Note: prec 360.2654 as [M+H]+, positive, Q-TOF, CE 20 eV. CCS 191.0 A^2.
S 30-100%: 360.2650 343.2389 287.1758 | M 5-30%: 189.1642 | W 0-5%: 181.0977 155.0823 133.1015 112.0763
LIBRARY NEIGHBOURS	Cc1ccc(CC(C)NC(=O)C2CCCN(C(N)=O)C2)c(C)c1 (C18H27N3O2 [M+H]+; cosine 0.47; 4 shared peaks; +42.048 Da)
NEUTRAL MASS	359.2573
CANDIDATE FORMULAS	C18H34FN3O3 (-0.8 ppm), C21H33N3O2 (+2.4 ppm), C11H31F2N9O2 (+3.5 ppm), C16H33F4N3O (+6.0 ppm), C26H33N (-8.8 ppm); 15 CHNOPSFCl formulas within 10 ppm
FORMULA	C21H33N3O2
NEUTRAL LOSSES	H3N (ammonia) to 343.2389
GROUPS	amide; urea; benzene ring; piperidine
SMILES	Cc1cc(C(C)(C)C)cc(C)c1CCNC(=O)C1CCN(C(N)=O)CC1
NAME	N4-[2-(4-tert-butyl-2,6-dimethylphenyl)ethyl]piperidine-1,4-dicarboxamide
